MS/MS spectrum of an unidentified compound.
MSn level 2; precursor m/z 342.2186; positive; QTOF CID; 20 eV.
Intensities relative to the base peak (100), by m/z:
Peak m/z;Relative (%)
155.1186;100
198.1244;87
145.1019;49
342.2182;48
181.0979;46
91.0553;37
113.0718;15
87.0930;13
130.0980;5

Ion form [M+H]+; neutral M computed as 342.2186 - 1.0073 = 341.2113.
With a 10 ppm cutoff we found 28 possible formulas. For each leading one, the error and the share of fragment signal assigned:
C17H28FN3O3 -0.4 ppm, 100%
C20H27N3O2 +2.9 ppm, 100%
C17H31N3O2S -7.0 ppm, 100%
C13H24FN9O +7.4 ppm, 100%
Result: C20H27N3O2 (+2.9 ppm, RDBE 9). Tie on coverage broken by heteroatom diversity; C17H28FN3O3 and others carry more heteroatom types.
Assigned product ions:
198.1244 C9H16N3O2+, loss of C11H12
181.0979 C9H13N2O2+, loss of C11H15N
155.1186 C8H15N2O+, loss of C12H13NO
145.1019 C11H13+, loss of C9H15N3O2
113.0718 C5H9N2O+, loss of C15H19NO
91.0553 C7H7+, loss of C13H21N3O2; benzyl/tropylium
87.0930 C4H11N2+, loss of C16H17NO2
Here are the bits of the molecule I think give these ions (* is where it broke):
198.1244 *NC(=O)N1CCN(C(=O)C2CC2)CC1
181.0979 *C(=O)N1CCN(C(=O)C2CC2)CC1
155.1186 *N1CCN(C(=O)C2CC2)CC1
145.1019 *C(Cc1ccccc1)C1CC1
Everything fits O=C(NC(Cc1ccccc1)C1CC1)N1CCN(C(=O)C2CC2)CC1, a C20H27N3O2 molecule.
